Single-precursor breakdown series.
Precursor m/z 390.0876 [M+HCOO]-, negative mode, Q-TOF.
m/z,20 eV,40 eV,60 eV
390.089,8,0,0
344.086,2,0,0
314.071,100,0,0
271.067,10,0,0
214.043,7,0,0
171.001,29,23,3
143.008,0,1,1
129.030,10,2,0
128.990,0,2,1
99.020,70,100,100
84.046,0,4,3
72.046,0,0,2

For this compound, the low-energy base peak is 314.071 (C13H14ClFN3O3-) and the high-energy base peak is 99.020 (C3H3N2O2-).
FRAGMENTS: 314.071 C13H14ClFN3O3-, 271.067 C12H13ClFN2O2-, 171.001 C8H5ClFO-, 129.030 C4H5N2O3-, 99.020 C3H3N2O2-
FORMULA: C14H17ClFN3O4
SMILES: NC(=O)NC(CO)C(=O)N1CCOC(c2ccc(F)cc2Cl)C1
